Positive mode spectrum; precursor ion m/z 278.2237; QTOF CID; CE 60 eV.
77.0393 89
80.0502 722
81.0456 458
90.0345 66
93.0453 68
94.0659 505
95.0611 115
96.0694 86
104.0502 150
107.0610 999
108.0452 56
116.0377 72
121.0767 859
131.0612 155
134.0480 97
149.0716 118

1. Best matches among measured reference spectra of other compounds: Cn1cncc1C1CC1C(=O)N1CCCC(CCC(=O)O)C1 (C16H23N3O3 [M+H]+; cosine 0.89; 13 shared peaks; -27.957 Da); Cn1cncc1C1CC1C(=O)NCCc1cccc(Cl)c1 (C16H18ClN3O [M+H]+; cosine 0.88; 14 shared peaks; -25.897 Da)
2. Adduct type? [M+H]+
3. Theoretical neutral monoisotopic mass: 277.2154
4. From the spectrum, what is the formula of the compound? C16H27N3O
5. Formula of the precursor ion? C16H28N3O+
6. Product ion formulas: 121.0767 C7H9N2+; 107.0610 C6H7N2+; 94.0659 C6H8N+; 81.0456 C4H5N2+; 80.0502 C5H6N+
7. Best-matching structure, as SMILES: CCCCN(CCCC)C(=O)C1CC1c1cncn1C
8. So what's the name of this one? rac-(1R,2R)-N,N-dibutyl-2-(1-methyl-1H-imidazol-5-yl)cyclopropane-1-carboxamide
